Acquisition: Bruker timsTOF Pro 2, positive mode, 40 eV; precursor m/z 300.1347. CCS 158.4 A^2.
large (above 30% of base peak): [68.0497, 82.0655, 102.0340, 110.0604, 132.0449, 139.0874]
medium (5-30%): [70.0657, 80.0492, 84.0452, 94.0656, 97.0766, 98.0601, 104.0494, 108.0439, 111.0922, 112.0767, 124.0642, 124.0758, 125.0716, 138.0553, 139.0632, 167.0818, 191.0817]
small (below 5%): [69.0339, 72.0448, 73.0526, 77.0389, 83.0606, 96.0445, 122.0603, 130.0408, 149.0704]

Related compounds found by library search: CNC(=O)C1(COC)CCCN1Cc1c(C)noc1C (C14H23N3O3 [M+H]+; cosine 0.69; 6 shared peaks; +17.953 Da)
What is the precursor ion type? [M+H]+
Write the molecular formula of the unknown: C16H17N3O3
Any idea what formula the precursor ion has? C16H18N3O3+
Which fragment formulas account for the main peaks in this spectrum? 167.0818 C8H11N2O2+, 139.0874 C7H11N2O+, 132.0449 C8H6NO+, 110.0604 C6H8NO+, 104.0494 C7H6N+, 102.0340 C7H4N+, 82.0655 C5H8N+, 68.0497 C4H6N+
Assigned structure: c1(C)onc(C)c1CN(C)C(=O)COc1cccc(C#N)c1
